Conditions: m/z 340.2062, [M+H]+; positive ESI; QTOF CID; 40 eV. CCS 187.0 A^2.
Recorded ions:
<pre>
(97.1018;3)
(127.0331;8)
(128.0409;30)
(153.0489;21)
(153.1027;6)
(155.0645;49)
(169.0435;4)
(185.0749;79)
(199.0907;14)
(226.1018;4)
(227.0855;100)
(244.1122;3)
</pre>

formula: C17H29N3O2S
smiles: C1CCC(NC(=O)CSc2nc(C)c(C)n2CCOC)C(C)C1
